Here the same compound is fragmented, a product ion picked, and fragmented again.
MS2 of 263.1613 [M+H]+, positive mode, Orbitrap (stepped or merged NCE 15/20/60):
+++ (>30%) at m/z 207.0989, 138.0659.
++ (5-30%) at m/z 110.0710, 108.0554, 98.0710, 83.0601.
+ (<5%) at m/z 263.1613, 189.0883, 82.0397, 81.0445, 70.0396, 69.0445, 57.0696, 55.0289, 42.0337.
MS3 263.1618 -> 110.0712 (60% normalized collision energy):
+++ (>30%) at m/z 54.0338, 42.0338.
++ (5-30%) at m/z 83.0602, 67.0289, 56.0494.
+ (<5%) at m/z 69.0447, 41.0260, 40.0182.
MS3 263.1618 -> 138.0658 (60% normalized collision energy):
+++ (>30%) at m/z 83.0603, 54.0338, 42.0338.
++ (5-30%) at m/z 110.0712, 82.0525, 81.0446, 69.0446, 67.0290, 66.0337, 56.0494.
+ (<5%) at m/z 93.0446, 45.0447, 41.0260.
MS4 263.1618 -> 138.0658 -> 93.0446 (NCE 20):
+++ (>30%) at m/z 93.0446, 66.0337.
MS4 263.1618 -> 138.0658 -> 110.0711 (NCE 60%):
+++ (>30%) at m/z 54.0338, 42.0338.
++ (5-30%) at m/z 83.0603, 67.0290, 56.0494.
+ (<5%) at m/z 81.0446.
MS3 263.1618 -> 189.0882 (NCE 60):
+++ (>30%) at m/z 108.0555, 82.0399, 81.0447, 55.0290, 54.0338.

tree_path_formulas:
C12H19N6O+ -(C7H11N3O)-> C5H8N3+
C12H19N6O+ -(C6H11N3)-> C6H8N3O+ -(CH3NO)-> C5H5N2+
C12H19N6O+ -(C6H11N3)-> C6H8N3O+ -(CO)-> C5H8N3+
C12H19N6O+ -(C4H10O)-> C8H9N6+
formula: C12H18N6O
smiles: Cc1cc(NC(=O)Cn2cncn2)n(C(C)(C)C)n1
